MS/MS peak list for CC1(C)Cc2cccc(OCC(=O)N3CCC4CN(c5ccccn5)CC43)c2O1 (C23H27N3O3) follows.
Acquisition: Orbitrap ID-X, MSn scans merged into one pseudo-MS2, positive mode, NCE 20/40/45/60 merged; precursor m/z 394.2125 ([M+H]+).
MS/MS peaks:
51.0229 7
78.0337 10
91.0541 6
95.0727 12
96.0443 9
96.0806 17
107.0603 17
117.0572 10
118.0650 24
119.0602 8
137.0834 8
145.0758 39
146.0712 6
159.0915 29
172.0994 9
173.1074 5
188.1182 33
190.1338 27
376.2016 23
394.2120 100
